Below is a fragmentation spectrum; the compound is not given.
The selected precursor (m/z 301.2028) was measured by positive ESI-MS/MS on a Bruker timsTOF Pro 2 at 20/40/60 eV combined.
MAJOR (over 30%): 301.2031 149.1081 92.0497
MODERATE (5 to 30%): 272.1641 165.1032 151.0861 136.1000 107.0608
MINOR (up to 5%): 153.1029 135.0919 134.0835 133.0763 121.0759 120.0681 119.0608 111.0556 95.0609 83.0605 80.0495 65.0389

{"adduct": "[M+H]+", "formula": "C17H24N4O", "smiles": "c1cn(C)c(C2OCCC2CN(CC)Cc2ccncc2)n1"}
